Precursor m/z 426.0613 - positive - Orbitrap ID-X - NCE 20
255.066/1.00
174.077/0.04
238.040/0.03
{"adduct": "[M+H]+", "formula": "C15H13F2N7O2S2", "precursor_ion": "C15H14F2N7O2S2+", "rdbe": "12", "class": "Benzenesulfonamides", "smiles": "Nc1nc(Nc2ccc(S(N)(=O)=O)cc2)nn1C(=S)Nc1c(F)cccc1F", "name": "Cdk1/2 Inhibitor III"}
